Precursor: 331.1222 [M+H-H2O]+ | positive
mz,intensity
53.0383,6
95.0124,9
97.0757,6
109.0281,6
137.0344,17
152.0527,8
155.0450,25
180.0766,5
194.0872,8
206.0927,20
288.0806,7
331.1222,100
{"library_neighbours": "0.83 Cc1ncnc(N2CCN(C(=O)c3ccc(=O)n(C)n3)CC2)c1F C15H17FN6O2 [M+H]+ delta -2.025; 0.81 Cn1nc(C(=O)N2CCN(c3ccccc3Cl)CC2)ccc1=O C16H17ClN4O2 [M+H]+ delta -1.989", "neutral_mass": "348.1256", "formula": "C16H20N4O3S", "fragments": "288.0806 C14H14N3O2S+, 206.0927 C10H12N3O2+, 194.0872 C10H14N2S+, 152.0527 C8H10NS+, 137.0344 C6H5N2O2+", "smiles": "Cn1nc(C(=O)N2CCN(CC(O)c3cccs3)CC2)ccc1=O", "instrument": "Orbitrap ID-X", "collision_energy": "NCE 20/45/60 merged"}
